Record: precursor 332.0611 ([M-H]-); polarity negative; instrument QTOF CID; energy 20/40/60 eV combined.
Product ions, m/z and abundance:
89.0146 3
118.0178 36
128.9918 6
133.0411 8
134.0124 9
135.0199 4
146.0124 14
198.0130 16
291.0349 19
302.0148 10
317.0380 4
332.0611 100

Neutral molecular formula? C16H13ClFN3O2. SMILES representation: Cc1noc2ncc(C(=O)NC(C)c3ccc(F)c(Cl)c3)cc12.
